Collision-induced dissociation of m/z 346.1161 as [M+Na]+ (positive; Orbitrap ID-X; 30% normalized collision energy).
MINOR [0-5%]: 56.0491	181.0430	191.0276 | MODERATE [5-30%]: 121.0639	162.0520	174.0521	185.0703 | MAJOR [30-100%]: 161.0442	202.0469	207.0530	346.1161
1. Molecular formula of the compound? C18H17N3O3
2. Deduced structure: Cc1cc(=O)c(OCC(=O)Nc2cccc3cccnc23)cn1C
